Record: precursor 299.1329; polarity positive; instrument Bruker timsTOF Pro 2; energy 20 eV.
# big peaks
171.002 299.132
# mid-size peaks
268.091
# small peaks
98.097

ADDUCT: [M+H]+
FORMULA: C15H20ClFN2O
FRAGMENTS: 268.091 C14H16ClFNO+, 171.002 C8H5ClFO+
NEUTRAL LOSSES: CH5N (methylamine) to 268.091
RDBE: 6
GROUPS: amide; secondary amine; benzene ring; piperidine; aryl fluoride; aryl chloride
SMILES: CNCC1CCN(C(=O)c2cc(C)c(F)cc2Cl)CC1
NAME: {[1-(2-chloro-4-fluoro-5-methylbenzoyl)piperidin-4-yl]methyl}(methyl)amine
